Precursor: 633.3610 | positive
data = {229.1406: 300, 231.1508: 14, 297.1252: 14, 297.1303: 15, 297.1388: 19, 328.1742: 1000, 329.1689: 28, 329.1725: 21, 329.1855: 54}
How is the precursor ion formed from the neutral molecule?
[2M+Na]+
Best-fit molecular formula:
C15H23N5O2
Which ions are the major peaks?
328.1742 C15H23N5NaO2+
Q: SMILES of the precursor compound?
CNC(=O)CC(=O)N(C)C1CCCN(c2ccc(C)nn2)C1
Molecule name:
N,N'-dimethyl-N'-[1-(6-methylpyridazin-3-yl)piperidin-3-yl]propanediamide
Which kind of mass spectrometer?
Bruker timsTOF Pro 2
Which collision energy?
40 eV
CCS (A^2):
259.4
